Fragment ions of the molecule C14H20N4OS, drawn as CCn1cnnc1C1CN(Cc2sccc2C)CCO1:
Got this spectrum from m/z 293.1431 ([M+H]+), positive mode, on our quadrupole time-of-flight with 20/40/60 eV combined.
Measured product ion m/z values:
>30%: [111.027]
5-30%: [77.039 / 113.023 / 183.125 / 293.144]
<5%: [195.125]
CCS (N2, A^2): 163.8
